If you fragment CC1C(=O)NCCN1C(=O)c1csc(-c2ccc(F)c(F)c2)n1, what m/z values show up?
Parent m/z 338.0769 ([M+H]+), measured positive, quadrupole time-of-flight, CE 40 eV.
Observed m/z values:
#1 267.0403|511 C12H9F2N2OS+
#2 242.0090|36
#3 223.9980|1000 C10H4F2NOS+
#4 223.0141|596 C10H5F2N2S+
#5 196.0034|256 C9H4F2NS+
#6 152.0313|80
